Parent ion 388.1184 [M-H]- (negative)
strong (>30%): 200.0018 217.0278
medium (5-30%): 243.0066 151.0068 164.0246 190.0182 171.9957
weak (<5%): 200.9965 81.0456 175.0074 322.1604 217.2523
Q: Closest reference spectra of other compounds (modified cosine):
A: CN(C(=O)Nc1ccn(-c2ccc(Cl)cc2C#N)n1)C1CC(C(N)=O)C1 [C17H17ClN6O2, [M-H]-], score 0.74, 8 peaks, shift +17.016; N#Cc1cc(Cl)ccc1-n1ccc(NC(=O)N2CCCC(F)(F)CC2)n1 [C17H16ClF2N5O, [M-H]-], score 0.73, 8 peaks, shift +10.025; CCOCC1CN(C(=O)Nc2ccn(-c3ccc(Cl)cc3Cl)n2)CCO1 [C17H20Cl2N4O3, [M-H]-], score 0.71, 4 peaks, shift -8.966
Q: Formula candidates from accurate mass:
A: C18H20ClN5O3 (+0.5 ppm), C15H19F3N5O2P (+7.3 ppm), C18H19N3O7 (+8.7 ppm); 120 CHNOPSFCl formulas within 10 ppm
Q: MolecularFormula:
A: C18H20ClN5O3
Q: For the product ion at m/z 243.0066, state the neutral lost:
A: C7H15NO2
Q: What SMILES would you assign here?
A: C1C(COCC)OCCN1C(=O)Nc1ccn(-c2ccc(Cl)cc2C#N)n1
Q: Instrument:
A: Bruker timsTOF Pro 2
Q: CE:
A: 40 eV
Q: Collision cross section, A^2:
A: 211.8
